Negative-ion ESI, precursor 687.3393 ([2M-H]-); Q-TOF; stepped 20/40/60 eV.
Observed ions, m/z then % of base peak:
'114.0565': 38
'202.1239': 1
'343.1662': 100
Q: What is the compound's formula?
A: C19H24N2O4
Q: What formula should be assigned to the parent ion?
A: C38H47N4O8-
Q: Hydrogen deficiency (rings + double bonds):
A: 9
Q: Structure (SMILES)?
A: CC(C)c1ccc(N2CCC(C(=O)N3CCC(C(=O)O)C3)C2=O)cc1
